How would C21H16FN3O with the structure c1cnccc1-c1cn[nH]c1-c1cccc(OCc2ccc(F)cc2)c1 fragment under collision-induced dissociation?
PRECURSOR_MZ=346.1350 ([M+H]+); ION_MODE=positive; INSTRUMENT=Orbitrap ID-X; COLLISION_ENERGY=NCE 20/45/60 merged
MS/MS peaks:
STRONG:
208.0873 / 209.0952 / 236.0824 / 237.0902 / 346.1346
MEDIUM:
109.0447
WEAK:
183.0794 / 194.0717
